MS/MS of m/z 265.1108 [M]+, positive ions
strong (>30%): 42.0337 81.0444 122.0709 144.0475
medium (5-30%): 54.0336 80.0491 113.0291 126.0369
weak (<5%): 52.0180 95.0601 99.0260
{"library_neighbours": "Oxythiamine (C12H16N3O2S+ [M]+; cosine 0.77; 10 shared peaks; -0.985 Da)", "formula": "C12H17N4OS+", "fragments": "144.0475 C6H10NOS+; 126.0369 C6H8NS+; 122.0709 C6H8N3+; 113.0291 C5H7NS+", "smiles": "Cc1ncc(C[n+]2csc(CCO)c2C)c(N)n1", "name": "thiamine", "reported_from": "Escherichia coli, Homo sapiens and others", "instrument": "Orbitrap ID-X", "collision_energy": "NCE 60"}
